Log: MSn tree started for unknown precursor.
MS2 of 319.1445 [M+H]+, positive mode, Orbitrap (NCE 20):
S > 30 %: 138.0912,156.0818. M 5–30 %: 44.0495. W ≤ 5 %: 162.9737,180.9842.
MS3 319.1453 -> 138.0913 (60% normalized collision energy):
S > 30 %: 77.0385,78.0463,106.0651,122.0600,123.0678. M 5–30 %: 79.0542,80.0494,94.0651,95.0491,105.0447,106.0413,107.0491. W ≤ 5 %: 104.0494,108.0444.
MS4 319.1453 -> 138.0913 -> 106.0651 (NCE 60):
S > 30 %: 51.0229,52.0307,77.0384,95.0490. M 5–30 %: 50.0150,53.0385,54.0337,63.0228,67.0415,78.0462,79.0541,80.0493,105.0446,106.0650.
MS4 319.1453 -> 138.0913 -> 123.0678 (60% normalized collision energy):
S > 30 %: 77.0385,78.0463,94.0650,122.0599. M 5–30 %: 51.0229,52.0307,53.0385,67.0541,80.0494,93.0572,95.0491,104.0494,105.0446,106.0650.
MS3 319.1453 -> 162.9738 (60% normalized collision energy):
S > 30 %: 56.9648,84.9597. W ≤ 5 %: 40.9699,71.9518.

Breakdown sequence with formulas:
C17H20FN2O3+ -(C9H8FNO2)-> C8H12NO+ -(CH4O)-> C7H8N+
C17H20FN2O3+ -(C9H8FNO2)-> C8H12NO+ -(CH3)-> C7H9NO+
- Suggest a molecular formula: C17H19FN2O3
- Output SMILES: Cc1ccc(OC)c(NC(=O)NCCOc2ccc(F)cc2)c1
